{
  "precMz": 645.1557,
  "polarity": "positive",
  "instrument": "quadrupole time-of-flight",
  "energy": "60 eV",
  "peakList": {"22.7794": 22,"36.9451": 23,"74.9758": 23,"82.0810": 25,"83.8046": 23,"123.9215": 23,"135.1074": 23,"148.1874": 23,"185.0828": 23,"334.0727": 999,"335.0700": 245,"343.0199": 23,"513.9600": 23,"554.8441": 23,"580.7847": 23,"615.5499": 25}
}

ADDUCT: [2M+Na]+
FORMULA: C14H17NO5S
NAME: 1-(2-methanesulfonylbenzoyl)-3-methylpyrrolidine-3-carboxylic acid
SMILES: O=C(O)C1(C)CCN(C(=O)c2ccccc2S(C)(=O)=O)C1
